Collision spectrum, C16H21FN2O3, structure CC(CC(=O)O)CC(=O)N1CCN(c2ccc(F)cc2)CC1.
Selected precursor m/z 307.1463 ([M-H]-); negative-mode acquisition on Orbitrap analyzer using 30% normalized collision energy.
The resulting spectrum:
LARGE (over 30%): 83.0501 [C5H7O-] / 127.0402 [C6H7O3-] / 307.1472 [C16H20FN2O3-]
MEDIUM (5 to 30%): 59.0136 [C2H3O2-] / 179.0994 [C10H12FN2-]
